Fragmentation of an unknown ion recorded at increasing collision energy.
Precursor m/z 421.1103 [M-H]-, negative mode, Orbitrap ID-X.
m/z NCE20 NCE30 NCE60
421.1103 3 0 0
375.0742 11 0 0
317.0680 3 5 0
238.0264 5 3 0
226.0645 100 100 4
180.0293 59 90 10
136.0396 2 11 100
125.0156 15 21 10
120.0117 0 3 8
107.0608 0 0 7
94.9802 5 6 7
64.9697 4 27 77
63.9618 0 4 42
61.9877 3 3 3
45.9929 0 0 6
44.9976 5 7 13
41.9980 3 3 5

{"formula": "C19H23ClN4O3S", "smiles": "O=C(Cc1ccccc1Cl)NCCS(=O)(=O)N1CCN(c2ccccn2)CC1"}
